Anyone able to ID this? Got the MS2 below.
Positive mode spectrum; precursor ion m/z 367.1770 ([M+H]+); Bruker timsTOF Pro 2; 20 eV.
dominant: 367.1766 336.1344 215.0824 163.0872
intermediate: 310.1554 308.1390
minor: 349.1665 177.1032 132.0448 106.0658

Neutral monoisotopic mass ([M+H]+): 367.1770 - 1.0073 = 366.1697 Da
Accurate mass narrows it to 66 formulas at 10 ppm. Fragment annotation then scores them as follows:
C13H22N10OS -0.4 ppm, 100%
C20H22N4O3 +1.5 ppm, 100%
C17H23FN4O4 -1.7 ppm, 100%
C18H27N2O4P -3.1 ppm, 100%
Parsimony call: C20H22N4O3 (+1.5 ppm, RDBE 12) beats C13H22N10OS, which covers the fragments equally but needs more heteroatom kinds.
Taking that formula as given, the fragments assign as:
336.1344 C19H18N3O3+, loss of methylamine (CH5N)
310.1554 C18H20N3O2+, loss of C2H3NO
308.1390 C18H18N3O2+, loss of C2H5NO
215.0824 C12H11N2O2+, loss of C8H12N2O
177.1032 C10H13N2O+, loss of C10H10N2O2
163.0872 C9H11N2O+, loss of C11H12N2O2
132.0448 C8H6NO+, loss of C12H17N3O2
Structural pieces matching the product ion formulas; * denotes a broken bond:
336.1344 *C(=O)c1ccccc1NCC(=O)N1c2ccccc2NC(=O)CC1C
310.1554 *c1ccccc1NCC(=O)N1c2ccccc2NC(=O)CC1C
308.1390 *c1ccccc1NCC(=O)N1c2ccccc2NC(=O)CC1C
215.0824 *CC(=O)N1c2ccccc2NC(=O)CC1C
The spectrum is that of N-methyl-2-{[2-(2-methyl-4-oxo-2,3,4,5-tetrahydro-1H-1,5-benzodiazepin-1-yl)-2-oxoethyl]amino}benzamide, C20H22N4O3, SMILES CNC(=O)c1ccccc1NCC(=O)N1c2ccccc2NC(=O)CC1C.
